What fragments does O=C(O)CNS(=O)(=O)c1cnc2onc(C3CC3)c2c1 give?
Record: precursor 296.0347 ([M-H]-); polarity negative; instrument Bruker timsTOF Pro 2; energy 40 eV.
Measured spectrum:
92.0144 [8%] 94.0301 [3%] 118.0172 [48%][C6H2N2O-] 132.0453 [19%] 133.0277 [3%] 146.0355 [3%] 159.0562 [100%][C9H7N2O-] 170.9861 [12%]
181.9795 [11%][C6H2N2O3S-] 196.9889 [3%] 223.0185 [33%][C9H7N2O3S-] 238.0291 [36%][C9H8N3O3S-]
